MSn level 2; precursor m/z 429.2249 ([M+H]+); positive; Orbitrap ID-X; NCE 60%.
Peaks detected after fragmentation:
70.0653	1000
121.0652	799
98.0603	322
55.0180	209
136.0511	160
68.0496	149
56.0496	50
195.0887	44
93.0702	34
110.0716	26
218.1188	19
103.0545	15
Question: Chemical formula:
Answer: C21H28N6O4
Question: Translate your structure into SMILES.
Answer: CNC(=O)Cn1nc(NC(=O)NC(C)c2ccc(OCC(=O)NC3CC3)cc2)cc1C
